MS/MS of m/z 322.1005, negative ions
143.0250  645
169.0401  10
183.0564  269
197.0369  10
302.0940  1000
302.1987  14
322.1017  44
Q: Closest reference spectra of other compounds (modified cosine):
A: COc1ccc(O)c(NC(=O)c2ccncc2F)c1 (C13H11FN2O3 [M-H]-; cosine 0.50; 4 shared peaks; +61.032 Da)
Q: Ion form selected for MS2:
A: [M-H]-
Q: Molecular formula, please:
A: C18H14FN3O2
Q: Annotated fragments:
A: 302.0940 C18H12N3O2-, 183.0564 C11H7N2O-, 143.0250 C8H3N2O-
Q: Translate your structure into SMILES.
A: N#Cc1ccc(F)c(NC(=O)C2CC(=O)N(c3ccccc3)C2)c1
Q: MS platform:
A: Bruker timsTOF Pro 2
Q: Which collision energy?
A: 20 eV
Q: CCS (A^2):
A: 179.0
